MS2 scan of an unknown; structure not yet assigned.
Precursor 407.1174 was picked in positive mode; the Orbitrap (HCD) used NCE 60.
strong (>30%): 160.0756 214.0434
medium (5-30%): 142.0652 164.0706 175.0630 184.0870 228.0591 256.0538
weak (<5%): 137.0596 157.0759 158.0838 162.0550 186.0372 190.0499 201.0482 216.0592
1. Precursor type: [M+H]+
2. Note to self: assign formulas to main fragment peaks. 256.0538 C13H10N3OS+; 228.0591 C12H10N3S+; 214.0434 C11H8N3S+; 164.0706 C9H10NO2+; 160.0756 C10H10NO+
3. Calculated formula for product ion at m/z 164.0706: C9H10NO2+
4. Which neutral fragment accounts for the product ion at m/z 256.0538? C8H9NO2
5. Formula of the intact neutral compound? C21H18N4O3S
6. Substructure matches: amide, thioether, benzene ring, pyridine
7. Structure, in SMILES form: Cc1cc2nnc(SCC(=O)Nc3ccc4c(c3)OCCO4)n2c2ccccc12
